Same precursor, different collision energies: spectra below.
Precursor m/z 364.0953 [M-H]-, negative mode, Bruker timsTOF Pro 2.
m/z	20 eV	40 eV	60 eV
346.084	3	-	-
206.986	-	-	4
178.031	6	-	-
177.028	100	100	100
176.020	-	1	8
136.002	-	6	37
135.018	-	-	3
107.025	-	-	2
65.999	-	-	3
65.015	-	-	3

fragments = 177.028 C6H4F3N2O-
formula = C14H18F3N3O3S
smiles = O=C(CS(=O)Cc1nc(O)cc(C(F)(F)F)n1)NC1CCCCC1
name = N-cyclohexyl-2-{[4-hydroxy-6-(trifluoromethyl)pyrimidin-2-yl]methanesulfinyl}acetamide
